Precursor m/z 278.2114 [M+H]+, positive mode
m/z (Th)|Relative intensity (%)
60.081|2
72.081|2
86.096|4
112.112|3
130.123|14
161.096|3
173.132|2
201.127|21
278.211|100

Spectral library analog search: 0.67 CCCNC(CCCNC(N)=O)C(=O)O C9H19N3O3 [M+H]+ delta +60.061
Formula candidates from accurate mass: C17H27NO2 (-0.2 ppm), C10H27N7S (-2.7 ppm), C12H28ClN5 (+2.9 ppm), C14H28FNO3 (-4.3 ppm)
Composition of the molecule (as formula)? C17H27NO2
Structure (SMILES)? CC(C)NC(C)C(O)COc1ccc(C)c2c1CCC2
Annotated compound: Zenidolol
Which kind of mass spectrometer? Orbitrap ID-X
Energy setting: NCE 20%
